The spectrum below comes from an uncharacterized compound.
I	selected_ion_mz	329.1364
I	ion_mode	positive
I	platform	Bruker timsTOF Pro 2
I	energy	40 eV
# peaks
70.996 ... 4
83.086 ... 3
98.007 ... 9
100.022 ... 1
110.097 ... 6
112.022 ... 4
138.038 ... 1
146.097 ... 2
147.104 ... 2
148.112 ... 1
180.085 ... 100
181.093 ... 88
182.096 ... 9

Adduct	[M+H]+
Fragments	181.093 C10H15NS+; 180.085 C10H14NS+; 98.007 C4H4NS+
Formula	C15H24N2O2S2
Rdbe	5
Groups	amide, thiazole
Smiles	CCCNC(=O)CS(=O)Cc1csc(C2CCCCC2)n1
